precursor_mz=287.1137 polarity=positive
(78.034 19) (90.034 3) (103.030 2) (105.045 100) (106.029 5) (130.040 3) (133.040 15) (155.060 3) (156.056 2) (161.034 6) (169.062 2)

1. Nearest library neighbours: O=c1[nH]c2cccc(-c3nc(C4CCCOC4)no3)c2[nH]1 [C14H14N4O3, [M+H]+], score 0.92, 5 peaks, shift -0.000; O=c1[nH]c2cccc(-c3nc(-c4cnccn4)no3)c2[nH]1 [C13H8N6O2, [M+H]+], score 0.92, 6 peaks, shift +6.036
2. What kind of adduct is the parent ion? [M+H]+
3. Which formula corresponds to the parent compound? C14H14N4O3
4. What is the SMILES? COCC1(c2noc(-c3cccc4[nH]c(=O)[nH]c34)n2)CC1
5. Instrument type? Bruker timsTOF Pro 2
6. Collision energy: 60 eV
7. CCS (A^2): 160.4
